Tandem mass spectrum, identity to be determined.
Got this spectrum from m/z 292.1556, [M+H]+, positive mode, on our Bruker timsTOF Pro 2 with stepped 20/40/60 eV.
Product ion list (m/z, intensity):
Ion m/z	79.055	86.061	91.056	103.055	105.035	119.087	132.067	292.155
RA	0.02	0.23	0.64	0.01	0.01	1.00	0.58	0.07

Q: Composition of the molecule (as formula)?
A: C16H21NO4
Q: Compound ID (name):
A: 4-(3-methyl-3-phenylbutanoyl)morpholine-3-carboxylic acid
Q: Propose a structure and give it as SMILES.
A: CC(C)(CC(=O)N1CCOCC1C(=O)O)c1ccccc1
